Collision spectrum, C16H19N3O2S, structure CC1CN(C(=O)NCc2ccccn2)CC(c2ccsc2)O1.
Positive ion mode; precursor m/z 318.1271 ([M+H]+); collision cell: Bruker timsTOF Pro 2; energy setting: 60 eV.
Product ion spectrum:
strong: 92.050. medium: 97.011,135.056. weak: 65.039,85.011,99.027,111.027.
